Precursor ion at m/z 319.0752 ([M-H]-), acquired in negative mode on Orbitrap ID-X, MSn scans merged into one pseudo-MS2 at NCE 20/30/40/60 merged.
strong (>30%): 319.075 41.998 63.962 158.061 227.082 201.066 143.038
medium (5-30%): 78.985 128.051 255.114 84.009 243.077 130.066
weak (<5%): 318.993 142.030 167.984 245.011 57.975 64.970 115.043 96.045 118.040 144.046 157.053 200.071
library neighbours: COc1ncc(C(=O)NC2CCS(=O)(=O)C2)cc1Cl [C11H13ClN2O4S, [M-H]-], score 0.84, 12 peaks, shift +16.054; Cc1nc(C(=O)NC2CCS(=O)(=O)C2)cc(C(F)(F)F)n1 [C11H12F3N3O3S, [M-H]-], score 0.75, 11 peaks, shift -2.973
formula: C15H16N2O4S
precursor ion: C15H15N2O4S-
fragments: 158.061 C10H8NO-, 63.962 O2S-, 41.998 CNO-
diagnostic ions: 41.998 = cyanate
smiles: COc1ccc2nccc(C(=O)NC3CCS(=O)(=O)C3)c2c1
